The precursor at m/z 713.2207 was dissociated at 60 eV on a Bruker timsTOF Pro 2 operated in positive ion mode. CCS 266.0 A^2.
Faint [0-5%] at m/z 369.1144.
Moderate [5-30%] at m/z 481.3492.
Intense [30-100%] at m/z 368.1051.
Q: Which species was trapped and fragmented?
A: [2M+Na]+
Q: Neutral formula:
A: C17H19N3O3S
